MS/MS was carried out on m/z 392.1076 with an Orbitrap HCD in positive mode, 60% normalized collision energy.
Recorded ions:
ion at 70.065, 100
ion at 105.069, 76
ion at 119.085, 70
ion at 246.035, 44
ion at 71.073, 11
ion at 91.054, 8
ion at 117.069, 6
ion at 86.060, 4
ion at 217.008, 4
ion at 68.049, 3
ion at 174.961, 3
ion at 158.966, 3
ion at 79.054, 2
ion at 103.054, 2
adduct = [M+H]+
neutral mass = 391.1009
precursor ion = C20H23ClNO3S+
fragments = 246.035 C10H13ClNO2S+; 119.085 C9H11+; 105.069 C8H9+; 71.073 C4H9N+; 70.065 C4H8N+
diagnostic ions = 91.054 = benzyl/tropylium; 70.065 = pyrrolinium (proline/pyrrolidine immonium)
formula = C20H22ClNO3S
rdbe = 10
groups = amide; benzene ring; pyrrolidine; aryl chloride
smiles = Cc1ccccc1CCC(=O)N1CCC(S(=O)(=O)c2ccc(Cl)cc2)C1
